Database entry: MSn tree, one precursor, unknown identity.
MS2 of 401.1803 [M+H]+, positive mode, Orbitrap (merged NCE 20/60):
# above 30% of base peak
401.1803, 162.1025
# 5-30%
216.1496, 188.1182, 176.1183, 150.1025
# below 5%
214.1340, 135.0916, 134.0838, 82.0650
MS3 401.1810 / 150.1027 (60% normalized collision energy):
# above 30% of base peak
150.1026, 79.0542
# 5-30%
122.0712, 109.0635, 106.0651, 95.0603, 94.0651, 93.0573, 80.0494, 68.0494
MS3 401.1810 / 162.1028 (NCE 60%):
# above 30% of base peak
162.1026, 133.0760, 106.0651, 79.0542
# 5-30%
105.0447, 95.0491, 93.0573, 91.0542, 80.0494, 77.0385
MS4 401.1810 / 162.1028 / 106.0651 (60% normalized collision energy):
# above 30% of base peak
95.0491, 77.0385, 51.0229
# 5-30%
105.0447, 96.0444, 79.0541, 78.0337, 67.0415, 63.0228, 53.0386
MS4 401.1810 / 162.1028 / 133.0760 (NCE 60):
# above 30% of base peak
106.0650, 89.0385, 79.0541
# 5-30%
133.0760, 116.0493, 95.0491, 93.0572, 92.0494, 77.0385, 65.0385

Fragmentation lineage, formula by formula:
C21H26FN4OS+, minus C13H14FNOS gives C8H12N3+
C21H26FN4OS+, minus C12H14FNOS gives C9H12N3+, minus C2H4N2 gives C7H8N+
C21H26FN4OS+, minus C12H14FNOS gives C9H12N3+, minus CH3N gives C8H9N2+
{"formula": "C21H25FN4OS", "smiles": "c1cc(SCC(=O)NC2CCN(c3cc4c(nn3)CCCC4)CC2)ccc1F"}
